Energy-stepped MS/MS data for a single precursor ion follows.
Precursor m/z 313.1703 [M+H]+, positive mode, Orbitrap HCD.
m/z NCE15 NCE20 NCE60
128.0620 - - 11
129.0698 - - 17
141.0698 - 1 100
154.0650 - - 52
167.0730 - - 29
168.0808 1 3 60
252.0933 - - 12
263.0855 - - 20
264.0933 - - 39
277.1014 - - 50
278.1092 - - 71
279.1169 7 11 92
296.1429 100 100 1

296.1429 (C22H18N+) is most intense at low collision energy but is overtaken by 141.0698 (C11H9+) at high collision energy.
fragments: 296.1429 C22H18N+; 279.1169 C22H15+; 278.1092 C22H14+; 168.0808 C12H10N+; 167.0730 C12H9N+; 154.0650 C11H8N+; 141.0698 C11H9+; 129.0698 C10H9+
formula: C22H20N2
smiles: NC(c1cccc2ccccc12)C(N)c1cccc2ccccc12
